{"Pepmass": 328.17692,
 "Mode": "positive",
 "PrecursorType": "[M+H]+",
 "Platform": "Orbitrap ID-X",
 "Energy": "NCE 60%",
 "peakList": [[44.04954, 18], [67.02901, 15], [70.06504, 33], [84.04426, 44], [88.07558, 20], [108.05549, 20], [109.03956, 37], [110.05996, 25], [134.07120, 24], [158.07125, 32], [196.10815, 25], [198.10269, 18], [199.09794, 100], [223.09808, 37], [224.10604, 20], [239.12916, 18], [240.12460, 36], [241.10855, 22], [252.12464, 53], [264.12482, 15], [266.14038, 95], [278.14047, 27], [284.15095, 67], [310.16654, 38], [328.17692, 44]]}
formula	C17H21N5O2
smiles	Cc1cccc(-c2nc3nc(C)cc(N(CCO)CCO)n3n2)c1
name	2-[(2-HYDROXYETHYL)[5-METHYL-2-(3-METHYLPHENYL)-[1,2,4]TRIAZOLO[1,5-A]PYRIMIDIN-7-YL]AMINO]ETHAN-1-OL
